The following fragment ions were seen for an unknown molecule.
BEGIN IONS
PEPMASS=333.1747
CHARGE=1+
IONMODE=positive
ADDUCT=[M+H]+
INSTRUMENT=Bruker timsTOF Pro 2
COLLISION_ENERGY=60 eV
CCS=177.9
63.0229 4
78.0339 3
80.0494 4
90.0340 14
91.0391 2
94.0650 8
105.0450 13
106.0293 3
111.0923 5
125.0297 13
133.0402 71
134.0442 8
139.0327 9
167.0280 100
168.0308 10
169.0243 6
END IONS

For [M+H]+ the neutral molecule weighs 333.1747 - 1.0073 = 332.1674.
Candidate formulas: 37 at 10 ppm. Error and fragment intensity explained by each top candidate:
C9H26ClFN8S +0.2 ppm, 71%
C17H24N4OS +1.0 ppm, 91%
C14H25FN4O2S -2.4 ppm, 70%
C15H26FN2O3P +2.8 ppm, 60%
C15H29N2O2PS -4.0 ppm, 67%
Result: C17H24N4OS explains the most MS/MS signal at +1.0 ppm, RDBE 8.
Explaining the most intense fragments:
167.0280 C7H7N2OS+, loss of C10H18N2
133.0402 C7H5N2O+, loss of C10H20N2S
125.0297 C6H7NS+, loss of C11H18N3O
105.0450 C6H5N2+, loss of C11H20N2OS
90.0340 C6H4N+, loss of C11H21N3OS
Substructures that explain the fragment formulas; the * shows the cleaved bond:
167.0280 *Sc1cc(CNC(*)=O)ccn1
133.0402 *C(=O)NCc1ccnc(*)c1
125.0297 *Cc1ccnc(S*)c1
105.0450 *NCc1ccnc(*)c1
Annotated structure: N-{[2-(tert-butylsulfanyl)pyridin-4-yl]methyl}-4-cyanopiperidine-1-carboxamide (C17H24N4OS), CC(C)(C)Sc1cc(CNC(=O)N2CCC(C#N)CC2)ccn1
